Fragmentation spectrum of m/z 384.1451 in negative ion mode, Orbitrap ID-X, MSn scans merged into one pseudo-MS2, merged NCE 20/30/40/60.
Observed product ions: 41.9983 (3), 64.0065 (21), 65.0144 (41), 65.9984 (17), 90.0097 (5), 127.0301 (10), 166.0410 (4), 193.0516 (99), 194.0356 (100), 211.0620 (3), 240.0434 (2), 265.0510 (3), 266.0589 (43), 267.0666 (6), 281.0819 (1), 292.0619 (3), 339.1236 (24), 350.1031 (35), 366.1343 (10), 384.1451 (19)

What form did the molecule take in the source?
[M-H]-
Best-fit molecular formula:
C22H19N5O2
Best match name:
Acumapimod
Putative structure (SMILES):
Cc1ccc(C(=O)NC2CC2)cc1-n1ncc(C(=O)c2cccc(C#N)c2)c1N
